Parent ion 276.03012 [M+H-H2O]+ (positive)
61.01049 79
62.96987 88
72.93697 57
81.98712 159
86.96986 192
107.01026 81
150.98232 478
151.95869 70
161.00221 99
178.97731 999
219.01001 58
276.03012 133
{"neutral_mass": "293.0333", "candidate_formulas": "C11H10F3NO3S (+0.2 ppm), C17H11NS2 (+0.4 ppm), C11H8ClF4N3 (-3.0 ppm), C6H14ClFN3O5P (-3.3 ppm), C10H9F2NO7 (-4.4 ppm); 27 CHNOPSFCl formulas within 5 ppm", "formula": "C11H10F3NO3S", "precursor_ion": "C11H9F3NO2S+", "fragments": "178.97731 C6H2F3OS+, 150.98232 C5H2F3S+, 81.98712 C4H2S+", "groups": "carboxylic acid, amide, thiophene, trifluoromethyl", "smiles": "O=C(NCC1(C(=O)O)CC1)c1cscc1C(F)(F)F", "name": "1-({[4-(trifluoromethyl)thiophen-3-yl]formamido}methyl)cyclopropane-1-carboxylic acid", "instrument": "Orbitrap ID-X, MSn scans merged into one pseudo-MS2", "collision_energy": "merged NCE 20/30/40/60"}
